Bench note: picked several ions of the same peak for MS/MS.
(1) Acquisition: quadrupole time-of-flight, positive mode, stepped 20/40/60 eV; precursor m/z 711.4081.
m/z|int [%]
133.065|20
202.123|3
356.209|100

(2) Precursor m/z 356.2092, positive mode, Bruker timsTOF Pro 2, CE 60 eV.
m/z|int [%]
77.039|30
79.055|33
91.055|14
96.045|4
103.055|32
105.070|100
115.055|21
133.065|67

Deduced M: 355.2004 from 711.4081 as [2M+H]+, 355.2019 from 356.2092 as [M+H]+.
1. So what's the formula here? C19H25N5O2
2. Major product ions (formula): from the [2M+H]+ precursor, 356.209 C19H26N5O2+; 133.065 C9H9O+
3. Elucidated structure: CCc1ccccc1C(=O)N1CCC(N(C)Cc2cc(=O)[nH]c(N)n2)C1
4. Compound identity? 2-amino-6-({[1-(2-ethylbenzoyl)pyrrolidin-3-yl](methyl)amino}methyl)-3,4-dihydropyrimidin-4-one
